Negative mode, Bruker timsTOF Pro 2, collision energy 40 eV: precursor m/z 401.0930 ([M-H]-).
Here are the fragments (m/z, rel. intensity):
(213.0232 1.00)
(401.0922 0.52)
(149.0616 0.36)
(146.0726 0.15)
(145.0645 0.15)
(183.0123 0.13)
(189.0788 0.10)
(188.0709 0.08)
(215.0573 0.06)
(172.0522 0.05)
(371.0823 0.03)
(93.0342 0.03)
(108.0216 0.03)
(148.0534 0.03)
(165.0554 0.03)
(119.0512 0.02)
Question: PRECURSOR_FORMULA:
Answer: C18H17N4O5S-
Question: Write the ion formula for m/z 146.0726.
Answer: C8H8N3-
Question: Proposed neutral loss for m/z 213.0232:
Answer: C9H8N4O
Question: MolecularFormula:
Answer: C18H18N4O5S
Question: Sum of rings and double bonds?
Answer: 12
Question: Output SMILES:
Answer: Cc1c(NS(=O)(=O)c2ccc3c(c2)OCCCO3)cccc1-n1cn[nH]c1=O
